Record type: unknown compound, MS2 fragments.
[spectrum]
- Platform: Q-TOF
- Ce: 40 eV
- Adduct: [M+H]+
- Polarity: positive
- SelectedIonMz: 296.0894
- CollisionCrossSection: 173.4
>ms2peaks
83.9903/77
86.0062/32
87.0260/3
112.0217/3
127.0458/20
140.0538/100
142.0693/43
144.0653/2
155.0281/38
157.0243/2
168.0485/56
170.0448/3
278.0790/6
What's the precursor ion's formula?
C13H18N3OS2+
Which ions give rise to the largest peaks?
168.0485 C8H10NOS+; 140.0538 C7H10NS+; 83.9903 C3H2NS+
m/z 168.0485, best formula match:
C8H10NOS+
Formula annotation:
C13H17N3OS2
Give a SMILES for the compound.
Cc1nc(NC(=O)c2cnc(C(C)(C)C)s2)sc1C
